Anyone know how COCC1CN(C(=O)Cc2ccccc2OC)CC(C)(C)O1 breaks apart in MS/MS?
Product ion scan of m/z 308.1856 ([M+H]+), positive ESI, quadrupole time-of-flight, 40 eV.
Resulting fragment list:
Intense, > 30 % at m/z 91.055 121.066.
Moderate, 5–30 % at m/z 84.082 86.098 93.071 110.097 128.108 160.134.
Collision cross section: 172.6
